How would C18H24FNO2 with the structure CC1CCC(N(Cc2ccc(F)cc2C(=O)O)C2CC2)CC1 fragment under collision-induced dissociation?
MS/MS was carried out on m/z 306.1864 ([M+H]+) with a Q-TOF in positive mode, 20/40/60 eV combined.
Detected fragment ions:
Intense: [153.0351, 306.1874]
Moderate: [77.0392, 97.0454, 192.0824, 210.0929]
Faint: [95.0298, 96.0813, 97.1018, 109.0452, 124.1124, 138.1281, 151.0192]
CCS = 169.4
